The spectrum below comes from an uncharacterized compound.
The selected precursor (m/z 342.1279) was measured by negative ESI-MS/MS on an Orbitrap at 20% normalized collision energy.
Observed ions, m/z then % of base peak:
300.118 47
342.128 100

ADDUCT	[M-H]-
FORMULA	C18H21N3O2S
GROUPS	amide; pyridine; piperidine; thiophene
SMILES	c1(-c2cccs2)cc(CNC(=O)C2CCN(C(C)=O)CC2)ccn1
